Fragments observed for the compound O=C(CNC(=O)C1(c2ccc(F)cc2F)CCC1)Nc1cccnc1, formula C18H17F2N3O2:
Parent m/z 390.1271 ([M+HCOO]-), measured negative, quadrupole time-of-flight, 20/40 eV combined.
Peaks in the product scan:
• 324.1150;1000
• 296.0841;447
• 344.1216;320
• 176.0512;302
• 204.0821;141
• 202.0296;69
• 230.0614;53
• 148.0546;51
• 176.0601;41
• 160.0524;30
• 297.0919;29
Ion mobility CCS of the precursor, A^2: 186.2
